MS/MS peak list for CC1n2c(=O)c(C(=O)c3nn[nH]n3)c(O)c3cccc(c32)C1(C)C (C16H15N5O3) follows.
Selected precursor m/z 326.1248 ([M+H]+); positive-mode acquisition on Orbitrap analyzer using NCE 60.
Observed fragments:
strong (>30%): 132.0443 [C8H6NO+] 146.0599 146.0963 188.1069 [C12H14NO+] 200.0341 214.0499 [C12H8NO3+] 254.0811 [C15H12NO3+] 274.1075
